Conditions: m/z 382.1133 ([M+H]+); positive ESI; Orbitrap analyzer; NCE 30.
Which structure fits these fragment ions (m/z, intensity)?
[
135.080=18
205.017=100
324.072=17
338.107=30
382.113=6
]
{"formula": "C19H17BClN3O3", "groups": "amide; benzene ring; pyrazole; aryl chloride", "smiles": "CC1(C)OB(O)c2cc(NC(=O)c3ccc(-n4cccn4)cc3Cl)ccc21"}
